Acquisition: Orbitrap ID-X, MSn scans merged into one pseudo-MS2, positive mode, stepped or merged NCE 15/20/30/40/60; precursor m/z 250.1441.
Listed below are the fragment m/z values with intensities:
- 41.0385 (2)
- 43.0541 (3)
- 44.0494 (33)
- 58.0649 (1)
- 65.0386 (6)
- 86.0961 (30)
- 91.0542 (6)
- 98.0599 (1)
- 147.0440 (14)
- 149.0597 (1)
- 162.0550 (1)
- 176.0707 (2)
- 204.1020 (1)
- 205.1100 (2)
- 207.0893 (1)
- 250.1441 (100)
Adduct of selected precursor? [M+H]+. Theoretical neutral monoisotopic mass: 249.1365. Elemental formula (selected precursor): C14H20NO3+. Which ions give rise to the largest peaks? 147.0440 C9H7O2+; 91.0542 C7H7+; 86.0961 C5H12N+; 65.0386 C5H5+; 44.0494 C2H6N+. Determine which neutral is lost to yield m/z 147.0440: C5H13NO. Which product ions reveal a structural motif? 91.0542 = benzyl/tropylium. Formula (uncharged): C14H19NO3. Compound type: Organoheterocyclic compounds > Benzopyrans > 1-benzopyrans. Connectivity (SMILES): CCCN1CCOC2c3cc(O)ccc3OCC21. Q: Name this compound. (4aR,10bR)-rel-4-Propyl-2,3,4,4a,5,10b-hexahydrochromeno[4,3-b][1,4]oxazin-9-ol.
